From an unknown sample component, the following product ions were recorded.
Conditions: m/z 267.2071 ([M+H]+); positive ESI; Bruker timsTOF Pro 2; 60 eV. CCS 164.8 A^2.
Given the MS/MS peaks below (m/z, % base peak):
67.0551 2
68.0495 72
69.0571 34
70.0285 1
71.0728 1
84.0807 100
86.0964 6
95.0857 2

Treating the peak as [M+H]+ leaves a neutral of 267.2071 - 1.0073 = 266.1998 Da.
For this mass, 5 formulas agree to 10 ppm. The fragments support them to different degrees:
C8H26N8S -1.1 ppm, 65%
C15H26N2O2 +1.5 ppm, 100%
C12H27FN2O3 -2.8 ppm, 3%
C10H27ClN6 +4.7 ppm, 3%
C8H23FN8O +7.3 ppm, 65%
best_formula=C15H26N2O2 ppm_error=+1.5 rdbe=4
Reading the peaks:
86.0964 C5H12N+, loss of C10H15NO2
84.0807 C5H10N+, loss of C10H17NO2
69.0571 C4H7N+, loss of C11H20NO2
68.0495 C4H6N+, loss of C11H21NO2
Here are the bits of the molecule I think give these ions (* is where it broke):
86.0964 *C1(N(C)C)CC1
84.0807 *C1(N(C)C)CC1
The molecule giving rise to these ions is CN(C)C1(C(=O)N2CCOC3(CCCCC3)C2)CC1 (C15H26N2O2).
